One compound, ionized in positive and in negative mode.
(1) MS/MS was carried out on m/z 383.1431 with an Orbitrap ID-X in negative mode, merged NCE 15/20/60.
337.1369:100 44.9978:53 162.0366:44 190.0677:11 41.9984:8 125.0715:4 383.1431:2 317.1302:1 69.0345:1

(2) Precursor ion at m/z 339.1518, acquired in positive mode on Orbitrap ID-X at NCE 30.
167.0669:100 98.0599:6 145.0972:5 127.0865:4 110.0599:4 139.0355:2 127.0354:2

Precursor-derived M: 338.1449 from 383.1431 as [M+HCOO]-; 338.1445 from 339.1518 as [M+H]+.
Anyone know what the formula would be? C17H20F2N2O3. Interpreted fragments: from the [M+H]+ precursor, 167.0669 C10H9F2+, 145.0972 C6H13N2O2+, 127.0865 C6H11N2O+, 110.0599 C6H8NO+, 98.0599 C5H8NO+. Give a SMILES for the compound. NC(=O)C1(O)CCN(C(=O)C2(c3ccc(F)cc3F)CCC2)CC1.
